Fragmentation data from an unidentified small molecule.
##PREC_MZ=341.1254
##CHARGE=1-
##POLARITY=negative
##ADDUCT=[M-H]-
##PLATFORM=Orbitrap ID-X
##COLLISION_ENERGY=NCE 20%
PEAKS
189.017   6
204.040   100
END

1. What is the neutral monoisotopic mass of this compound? 342.1328
2. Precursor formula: C17H17N4O4-
3. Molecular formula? C17H18N4O4
4. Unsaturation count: 11
5. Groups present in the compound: amide; benzene ring; pyrimidine
6. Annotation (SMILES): CCOc1ccc(NC(=O)Cn2c(C)nc3onc(C)c3c2=O)cc1
7. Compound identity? 2-{3,6-DIMETHYL-4-OXO-4H,5H-[1,2]OXAZOLO[5,4-D]PYRIMIDIN-5-YL}-N-(4-ETHOXYPHENYL)ACETAMIDE
